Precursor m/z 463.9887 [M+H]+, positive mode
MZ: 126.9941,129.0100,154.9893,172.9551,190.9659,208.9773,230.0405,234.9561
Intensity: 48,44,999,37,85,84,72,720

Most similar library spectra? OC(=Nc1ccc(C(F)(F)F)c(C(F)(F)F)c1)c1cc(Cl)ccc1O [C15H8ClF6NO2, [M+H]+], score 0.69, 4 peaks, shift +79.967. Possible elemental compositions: C15H9ClF6NO5P (+0.7 ppm), C9H11ClF5N5O5S2 (+0.9 ppm), C16H4F6N3O5P (+4.6 ppm); 174 CHNOPSFCl formulas within 5 ppm. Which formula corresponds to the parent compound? C15H9ClF6NO5P. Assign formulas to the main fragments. 234.9561 C7H5ClO5P+, 190.9659 C6H5ClO3P+, 154.9893 C6H4O3P+. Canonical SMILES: c1(OP(=O)(O)O)ccc(Cl)cc1C(=O)Nc1cc(C(F)(F)F)cc(C(F)(F)F)c1. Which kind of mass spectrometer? Orbitrap ID-X. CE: NCE 60%.
